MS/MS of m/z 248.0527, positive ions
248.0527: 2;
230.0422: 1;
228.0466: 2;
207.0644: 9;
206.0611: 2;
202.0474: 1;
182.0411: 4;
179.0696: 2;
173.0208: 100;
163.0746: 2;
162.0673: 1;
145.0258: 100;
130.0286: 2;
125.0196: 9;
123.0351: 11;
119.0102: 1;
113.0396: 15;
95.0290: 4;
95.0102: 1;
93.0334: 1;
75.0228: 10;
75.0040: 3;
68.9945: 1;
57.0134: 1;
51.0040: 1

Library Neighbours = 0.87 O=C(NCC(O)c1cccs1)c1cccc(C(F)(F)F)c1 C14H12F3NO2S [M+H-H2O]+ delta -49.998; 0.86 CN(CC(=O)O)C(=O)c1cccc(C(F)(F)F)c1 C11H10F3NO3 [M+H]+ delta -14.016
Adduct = [M+H]+
Formula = C10H8F3NO3
Fragments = 182.0411 C9H6F2NO+; 173.0208 C8H4F3O+; 145.0258 C7H4F3+; 125.0196 C7H3F2+; 75.0228 C6H3+
Rdbe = 6
Smiles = O=C(O)CNC(=O)c1ccccc1C(F)(F)F
Instrument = Orbitrap ID-X, MSn scans merged into one pseudo-MS2
Collision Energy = stepped or merged NCE 15/20/40/60
